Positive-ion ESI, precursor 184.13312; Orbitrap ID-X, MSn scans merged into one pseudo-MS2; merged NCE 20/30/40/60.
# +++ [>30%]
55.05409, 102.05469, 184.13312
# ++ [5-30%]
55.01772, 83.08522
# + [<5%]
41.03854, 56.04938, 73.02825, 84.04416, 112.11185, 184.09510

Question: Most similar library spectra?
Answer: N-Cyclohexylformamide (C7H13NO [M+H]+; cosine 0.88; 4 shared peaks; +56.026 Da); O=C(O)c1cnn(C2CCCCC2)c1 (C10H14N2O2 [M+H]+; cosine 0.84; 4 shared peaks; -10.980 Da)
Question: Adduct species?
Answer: [M+H]+
Question: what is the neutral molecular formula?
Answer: C10H17NO2
Question: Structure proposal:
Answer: O=C(O)C1CN(C2CCCCC2)C1
